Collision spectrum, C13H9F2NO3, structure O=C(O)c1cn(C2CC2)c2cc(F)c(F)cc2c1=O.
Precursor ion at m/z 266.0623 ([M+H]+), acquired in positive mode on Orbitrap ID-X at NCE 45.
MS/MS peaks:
intense [over 30%] at m/z 41.038 [C3H5+], 266.062 [C13H10F2NO3+].
moderate [5 to 30%] at m/z 110.989, 180.062 [C10H8F2N+], 220.057 [C12H8F2NO+], 248.052 [C13H8F2NO2+].
faint [up to 5%] at m/z 206.041 [C11H6F2NO+].
